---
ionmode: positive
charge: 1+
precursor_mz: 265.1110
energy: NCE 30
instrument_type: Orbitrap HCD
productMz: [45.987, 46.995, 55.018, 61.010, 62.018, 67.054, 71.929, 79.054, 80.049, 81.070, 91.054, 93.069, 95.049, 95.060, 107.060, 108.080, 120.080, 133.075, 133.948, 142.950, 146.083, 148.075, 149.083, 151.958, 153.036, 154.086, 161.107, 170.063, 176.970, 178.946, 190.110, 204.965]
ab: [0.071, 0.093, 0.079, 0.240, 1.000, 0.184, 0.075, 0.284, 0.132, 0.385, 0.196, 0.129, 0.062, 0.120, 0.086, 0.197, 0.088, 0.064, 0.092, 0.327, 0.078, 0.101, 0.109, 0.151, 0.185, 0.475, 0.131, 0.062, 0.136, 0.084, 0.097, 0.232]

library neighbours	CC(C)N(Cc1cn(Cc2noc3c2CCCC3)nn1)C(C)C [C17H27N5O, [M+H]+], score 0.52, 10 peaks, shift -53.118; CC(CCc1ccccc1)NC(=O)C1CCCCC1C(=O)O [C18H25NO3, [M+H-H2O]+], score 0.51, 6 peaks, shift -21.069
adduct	[M+H]+
neutral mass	264.1045
candidate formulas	C9H14F2N4O3 (+1.2 ppm), C12H16N4OS (-2.9 ppm), C6H15F3N4O4 (-3.1 ppm), C13H17N2O2P (+3.6 ppm); 11 CHNOPSFCl formulas within 5 ppm
formula	C12H16N4OS
fragments	120.080 C8H10N+, 108.080 C7H10N+, 80.049 C5H6N+, 62.018 C2H6S+, 61.010 C2H5S+, 46.995 CH3S+, 45.987 CH2S+
rdbe	7
smiles	CSCc1cn(Cc2noc3c2CCCC3)nn1
